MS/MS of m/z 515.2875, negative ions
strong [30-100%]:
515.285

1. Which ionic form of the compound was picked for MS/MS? [M-H]-
2. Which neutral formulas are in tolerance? C27H40N4O6 (0.0 ppm), C22H49ClN4O3S2 (+2.5 ppm), C25H37FN8O3 (-4.8 ppm); 89 CHNOPSFCl formulas within 5 ppm
3. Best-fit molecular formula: C27H40N4O6
4. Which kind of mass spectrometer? Orbitrap ID-X
5. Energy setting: 20% (normalized)
